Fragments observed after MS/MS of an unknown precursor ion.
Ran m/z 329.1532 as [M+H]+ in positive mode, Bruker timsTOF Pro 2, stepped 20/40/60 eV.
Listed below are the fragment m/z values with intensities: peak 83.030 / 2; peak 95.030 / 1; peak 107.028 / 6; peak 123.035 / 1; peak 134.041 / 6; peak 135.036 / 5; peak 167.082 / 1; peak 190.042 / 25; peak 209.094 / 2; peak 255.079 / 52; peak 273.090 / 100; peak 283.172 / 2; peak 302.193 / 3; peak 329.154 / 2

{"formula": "C16H17FN6O", "smiles": "CC(C)(C)n1ccc(NC(=O)c2cnn(-c3ccc(F)cc3)n2)n1"}
